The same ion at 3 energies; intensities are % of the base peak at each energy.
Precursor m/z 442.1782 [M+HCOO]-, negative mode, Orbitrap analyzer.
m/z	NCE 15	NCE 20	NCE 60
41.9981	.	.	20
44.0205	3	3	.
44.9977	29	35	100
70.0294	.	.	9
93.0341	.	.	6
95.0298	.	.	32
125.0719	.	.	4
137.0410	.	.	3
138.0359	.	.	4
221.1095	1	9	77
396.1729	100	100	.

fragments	396.1729 C22H23FN3O3-, 221.1095 C12H14FN2O-, 95.0298 C6H4F-, 41.9981 CNO-
formula	C22H24FN3O3
smiles	O=C(NC1CCN(C(=O)C2NCCOc3ccccc32)CC1)c1ccc(F)cc1
